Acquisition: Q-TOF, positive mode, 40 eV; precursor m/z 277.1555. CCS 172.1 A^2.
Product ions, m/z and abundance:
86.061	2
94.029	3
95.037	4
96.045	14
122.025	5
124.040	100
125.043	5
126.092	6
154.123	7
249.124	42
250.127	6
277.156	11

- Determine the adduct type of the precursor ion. [M+H]+
- Formula: C15H20N2O3
- What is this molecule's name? 5-(6-cyclobutyl-1,4-oxazepane-4-carbonyl)pyridin-3-ol
- Output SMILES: O=C(c1cncc(O)c1)N1CCOCC(C2CCC2)C1
